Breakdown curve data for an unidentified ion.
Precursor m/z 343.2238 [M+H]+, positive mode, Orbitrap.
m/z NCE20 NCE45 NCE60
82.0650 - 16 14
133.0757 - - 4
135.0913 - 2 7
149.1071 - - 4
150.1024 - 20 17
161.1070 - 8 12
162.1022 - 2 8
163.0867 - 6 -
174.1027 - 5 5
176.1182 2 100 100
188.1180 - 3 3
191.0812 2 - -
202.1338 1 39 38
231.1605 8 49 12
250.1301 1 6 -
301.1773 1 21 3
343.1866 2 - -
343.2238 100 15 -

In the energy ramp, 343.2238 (C18H27N6O+) starts as the base peak and 176.1182 (C10H14N3+) ends as it.
Question: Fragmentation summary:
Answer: 301.1773 C15H21N6O+; 231.1605 C13H19N4+; 202.1338 C12H16N3+; 176.1182 C10H14N3+; 161.1070 C10H13N2+; 150.1024 C8H12N3+; 82.0650 C5H8N+
Question: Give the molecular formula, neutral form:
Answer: C18H26N6O
Question: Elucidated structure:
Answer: Cc1nc2c(c(N3CCN(Cc4nc(C(C)C)no4)CC3)n1)CCC2
